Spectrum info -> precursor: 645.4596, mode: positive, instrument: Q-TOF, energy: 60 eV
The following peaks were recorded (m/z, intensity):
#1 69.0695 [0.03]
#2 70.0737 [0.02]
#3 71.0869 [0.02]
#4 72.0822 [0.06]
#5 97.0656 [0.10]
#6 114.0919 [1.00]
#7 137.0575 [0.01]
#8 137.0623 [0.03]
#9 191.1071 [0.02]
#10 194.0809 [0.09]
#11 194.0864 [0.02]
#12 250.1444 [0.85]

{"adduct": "[2M+H]+", "formula": "C18H30N2O3", "smiles": "O=C(COc1ccc(CNC(C)(C)C)cc1OC)NC(C)(C)C", "name": "N-tert-butyl-2-{4-[(tert-butylamino)methyl]-2-methoxyphenoxy}acetamide"}
